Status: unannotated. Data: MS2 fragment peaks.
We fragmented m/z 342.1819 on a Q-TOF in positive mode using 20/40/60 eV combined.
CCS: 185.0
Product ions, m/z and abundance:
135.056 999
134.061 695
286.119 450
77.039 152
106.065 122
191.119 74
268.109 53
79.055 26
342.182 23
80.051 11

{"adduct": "[M+H]+", "formula": "C19H23N3O3", "smiles": "c1(NC(=O)c2cc(C3CC3)n(C(C)(C)C)n2)cc(C(=O)O)ccc1C", "name": "3-(1-tert-butyl-5-cyclopropyl-1H-pyrazole-3-amido)-4-methylbenzoic acid"}
